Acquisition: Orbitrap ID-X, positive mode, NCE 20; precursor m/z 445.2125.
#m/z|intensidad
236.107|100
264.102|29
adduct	[M+H]+
neutral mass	444.2049
formula	C27H28N2O4
precursor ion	C27H29N2O4+
smiles	COc1ccc(CCNC(=O)C(Cc2ccccc2)N2Cc3ccccc3C2=O)cc1OC
